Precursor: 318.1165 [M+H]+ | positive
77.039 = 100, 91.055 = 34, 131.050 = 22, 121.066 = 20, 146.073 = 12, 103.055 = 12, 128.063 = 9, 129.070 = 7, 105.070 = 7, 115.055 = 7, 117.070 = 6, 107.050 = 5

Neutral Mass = 317.1086
Candidate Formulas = C12H22F3NOS2 (-0.8 ppm), C11H18F3NO6 (+1.9 ppm), C17H19NO3S (+2.1 ppm), C12H14F3N5O2 (-2.3 ppm), C8H20ClN5O6 (-3.1 ppm); 49 CHNOPSFCl formulas within 10 ppm
Formula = C17H19NO3S
Diagnostic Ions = 91.055 = benzyl/tropylium, 77.039 = phenyl
Smiles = COc1ccccc1C1CCN(S(=O)(=O)c2ccccc2)C1
Instrument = Bruker timsTOF Pro 2
Collision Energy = 60 eV
Ccs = 165.7
